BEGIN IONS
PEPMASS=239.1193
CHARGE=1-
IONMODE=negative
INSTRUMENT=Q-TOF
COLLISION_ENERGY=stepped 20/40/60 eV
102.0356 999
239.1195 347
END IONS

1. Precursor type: [M-H]-
2. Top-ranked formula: C15H16N2O
3. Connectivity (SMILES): c1(C#N)cccc(C(=O)NC(C2CC2)C2CC2)c1
4. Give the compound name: 3-cyano-N-(dicyclopropylmethyl)benzamide
